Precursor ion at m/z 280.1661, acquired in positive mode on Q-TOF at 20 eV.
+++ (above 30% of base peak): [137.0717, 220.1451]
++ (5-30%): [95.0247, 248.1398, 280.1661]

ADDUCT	[M+H]+
NEUTRAL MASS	279.1583
FORMULA	C14H21N3O3
PRECURSOR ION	C14H22N3O3+
FRAGMENTS	248.1398 C13H18N3O2+, 220.1451 C12H18N3O+, 137.0717 C7H9N2O+
RDBE	6
SMILES	COC(=O)C1CCCCN1C(=O)c1ccn(C(C)C)n1
